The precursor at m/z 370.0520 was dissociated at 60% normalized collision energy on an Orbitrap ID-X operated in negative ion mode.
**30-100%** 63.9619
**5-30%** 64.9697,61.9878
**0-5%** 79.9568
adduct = [M-H]-
neutral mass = 371.0594
candidate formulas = C16H18ClNO5S (-0.4 ppm), C13H20F2NO3PS2 (+0.7 ppm), C10H21F3NO4PS2 (-2.4 ppm), C8H15F5N5O2PS (-3.1 ppm); 76 CHNOPSFCl formulas within 5 ppm
formula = C16H18ClNO5S
groups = carboxylic acid; amide; sulfone; benzene ring; aryl chloride
smiles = O=C(O)C1CCS(=O)(=O)C12CN(C(=O)CCc1ccccc1Cl)C2
